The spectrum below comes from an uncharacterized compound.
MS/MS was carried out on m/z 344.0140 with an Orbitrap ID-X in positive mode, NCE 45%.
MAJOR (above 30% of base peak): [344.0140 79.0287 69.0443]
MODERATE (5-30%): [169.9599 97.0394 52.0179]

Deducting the [M+H]+ adduct from the precursor gives 344.0140 - 1.0073 = 343.0067 Da.
The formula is C14H10BrN5O (-0.4 ppm, RDBE 12).
Consistent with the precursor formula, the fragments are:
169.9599 C6H5BrN+, loss of C8H6N4O
79.0287 C4H3N2+, loss of C10H8BrN3O
69.0443 C3H5N2+, loss of C11H6BrN3O
52.0179 C3H2N+, loss of C11H9BrN4O
Fragment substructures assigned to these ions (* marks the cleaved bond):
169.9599 *Nc1cccc(Br)c1
79.0287 *c1ccc(*)nn1
69.0443 *n1ccnc1
ID: O=C(Nc1cccc(Br)c1)c1ccc(-n2ccnc2)nn1  FORMULA: C14H10BrN5O
Caveat: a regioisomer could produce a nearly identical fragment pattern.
